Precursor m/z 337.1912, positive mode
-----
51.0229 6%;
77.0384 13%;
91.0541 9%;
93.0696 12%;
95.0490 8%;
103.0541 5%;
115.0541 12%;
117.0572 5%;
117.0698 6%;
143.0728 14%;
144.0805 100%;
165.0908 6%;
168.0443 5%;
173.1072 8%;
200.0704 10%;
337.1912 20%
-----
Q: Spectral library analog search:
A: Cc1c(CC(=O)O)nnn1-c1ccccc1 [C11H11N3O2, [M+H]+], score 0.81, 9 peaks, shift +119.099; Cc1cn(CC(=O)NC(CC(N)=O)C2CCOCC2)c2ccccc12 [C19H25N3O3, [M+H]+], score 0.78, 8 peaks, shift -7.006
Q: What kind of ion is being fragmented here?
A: [M+H]+
Q: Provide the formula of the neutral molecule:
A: C21H24N2O2
Q: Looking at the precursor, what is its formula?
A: C21H25N2O2+
Q: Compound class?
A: Ibogan-type alkaloids
Q: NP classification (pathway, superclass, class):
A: Alkaloids > Tryptophan alkaloids
Q: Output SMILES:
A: C1=C(CC)C2N3CCc4c([nH]c5ccccc45)C2(C(=O)OC)CC1C3
Q: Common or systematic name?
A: Catharanthine
Q: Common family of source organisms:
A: Apocynaceae
Q: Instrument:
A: Orbitrap ID-X, MSn scans merged into one pseudo-MS2
Q: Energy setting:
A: stepped or merged NCE 20/30/40/60
